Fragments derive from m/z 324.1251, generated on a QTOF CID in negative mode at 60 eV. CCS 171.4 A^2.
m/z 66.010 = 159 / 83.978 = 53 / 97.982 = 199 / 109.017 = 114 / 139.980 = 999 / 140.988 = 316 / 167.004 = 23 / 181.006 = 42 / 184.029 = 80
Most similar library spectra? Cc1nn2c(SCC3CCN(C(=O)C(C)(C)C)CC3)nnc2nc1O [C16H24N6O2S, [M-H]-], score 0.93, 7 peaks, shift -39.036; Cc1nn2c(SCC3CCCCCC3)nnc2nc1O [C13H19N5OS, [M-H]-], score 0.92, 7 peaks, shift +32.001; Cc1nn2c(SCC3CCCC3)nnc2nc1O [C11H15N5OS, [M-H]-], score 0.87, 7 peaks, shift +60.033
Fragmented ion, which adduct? [M-H]-
Formula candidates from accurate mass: C12H19N7O2S (+0.9 ppm), C20H15N5 (-1.1 ppm), C12H16FN7O3 (+7.7 ppm), C13H24ClNO6 (+9.7 ppm); 43 CHNOPSFCl formulas within 10 ppm
State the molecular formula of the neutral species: C12H19N7O2S
Major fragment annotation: 184.029 C5H6N5OS-
Unsaturation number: 7
What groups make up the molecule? urea; thioether
Report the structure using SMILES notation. C(C)(C)(C)NC(=O)NCCSc1nnc2nc(O)c(C)nn12
